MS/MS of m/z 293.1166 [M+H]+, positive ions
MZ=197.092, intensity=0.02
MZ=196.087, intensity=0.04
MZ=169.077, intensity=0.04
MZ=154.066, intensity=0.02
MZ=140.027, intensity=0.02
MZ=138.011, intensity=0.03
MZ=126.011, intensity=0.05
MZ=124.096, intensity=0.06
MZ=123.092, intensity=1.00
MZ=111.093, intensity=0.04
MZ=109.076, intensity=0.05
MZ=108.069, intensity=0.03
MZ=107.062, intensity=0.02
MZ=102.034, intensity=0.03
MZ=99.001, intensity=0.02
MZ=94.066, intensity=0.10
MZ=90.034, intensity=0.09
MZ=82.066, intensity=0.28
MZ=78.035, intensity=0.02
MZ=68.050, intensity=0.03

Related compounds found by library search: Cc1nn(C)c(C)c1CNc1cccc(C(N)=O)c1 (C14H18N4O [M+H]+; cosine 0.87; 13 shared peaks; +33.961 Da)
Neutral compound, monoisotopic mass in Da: 292.1091
Candidate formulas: C14H17ClN4O (+0.8 ppm), C14H19F3OS (-5.3 ppm), C7H19F2N4O4P (-6.4 ppm), C9H17FN6O2S (-8.4 ppm); 37 CHNOPSFCl formulas within 10 ppm
MolecularFormula: C14H17ClN4O
Give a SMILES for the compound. Cc1nn(C)c(C)c1CNc1cc(C(N)=O)ccc1Cl
Instrument: Bruker timsTOF Pro 2
Which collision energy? 60 eV
CCS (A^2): 162.8
